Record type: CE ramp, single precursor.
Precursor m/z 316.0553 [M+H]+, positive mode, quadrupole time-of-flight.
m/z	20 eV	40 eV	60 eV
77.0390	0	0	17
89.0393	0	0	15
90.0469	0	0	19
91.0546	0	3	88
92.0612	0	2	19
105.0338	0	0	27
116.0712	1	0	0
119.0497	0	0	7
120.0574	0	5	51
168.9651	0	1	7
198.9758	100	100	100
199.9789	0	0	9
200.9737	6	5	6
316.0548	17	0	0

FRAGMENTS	198.9758 C8H8BrO+; 120.0574 C8H8O+; 105.0338 C7H5O+; 91.0546 C7H7+; 90.0469 C7H6+; 89.0393 C7H5+; 77.0390 C6H5+
FORMULA	C13H18BrNO3
NAME	(3R,5S)-1-[(2-bromo-4-methoxyphenyl)methyl]-5-(hydroxymethyl)pyrrolidin-3-ol
SMILES	COc1ccc(CN2CC(O)CC2CO)c(Br)c1
